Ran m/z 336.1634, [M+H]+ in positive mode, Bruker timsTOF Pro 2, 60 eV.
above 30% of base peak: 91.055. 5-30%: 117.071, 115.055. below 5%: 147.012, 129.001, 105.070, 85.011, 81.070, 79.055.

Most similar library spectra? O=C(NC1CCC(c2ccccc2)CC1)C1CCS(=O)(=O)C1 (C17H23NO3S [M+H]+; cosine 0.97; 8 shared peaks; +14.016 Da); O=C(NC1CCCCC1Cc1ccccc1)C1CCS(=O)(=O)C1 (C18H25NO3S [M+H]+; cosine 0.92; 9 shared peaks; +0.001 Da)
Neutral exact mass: 335.1555
Formulas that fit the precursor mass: C18H25NO3S (+1.8 ppm), C18H22FNO4 (+8.5 ppm), C8H20F3N7O4 (+9.7 ppm); 38 CHNOPSFCl formulas within 10 ppm
Composition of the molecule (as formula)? C18H25NO3S
Q: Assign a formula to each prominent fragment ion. 117.071 C9H9+, 115.055 C9H7+, 91.055 C7H7+
Substructure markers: 91.055 = benzyl/tropylium
Structure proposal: CN(C(=O)C1CCS(=O)(=O)C1)C1CCC(c2ccccc2)CC1
Name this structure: N-methyl-1,1-dioxo-N-(4-phenylcyclohexyl)-1lambda6-thiolane-3-carboxamide
